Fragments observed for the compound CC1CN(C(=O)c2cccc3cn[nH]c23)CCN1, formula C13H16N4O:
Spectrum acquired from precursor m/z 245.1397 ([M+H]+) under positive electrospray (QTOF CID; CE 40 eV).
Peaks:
[90.0346:24 117.0452:49[C7H5N2+] 145.0405:100[C8H5N2O+]]
